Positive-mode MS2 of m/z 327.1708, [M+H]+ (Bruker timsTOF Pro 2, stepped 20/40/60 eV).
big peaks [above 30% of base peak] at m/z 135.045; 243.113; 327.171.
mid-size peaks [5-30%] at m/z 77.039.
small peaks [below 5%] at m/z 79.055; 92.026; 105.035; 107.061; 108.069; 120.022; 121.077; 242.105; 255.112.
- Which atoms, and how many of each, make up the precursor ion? C19H23N2O3+
- For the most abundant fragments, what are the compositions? 255.112 C15H15N2O2+, 243.113 C14H15N2O2+, 242.105 C14H14N2O2+, 135.045 C8H7O2+, 92.026 C6H4O+, 77.039 C6H5+
- What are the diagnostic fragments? 135.045 = methylenedioxybenzyl or methoxybenzoyl; 77.039 = phenyl
- Proposed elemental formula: C19H22N2O3
- Elucidated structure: COc1ccccc1C(=O)Nc1ccc(NC2CCOCC2)cc1
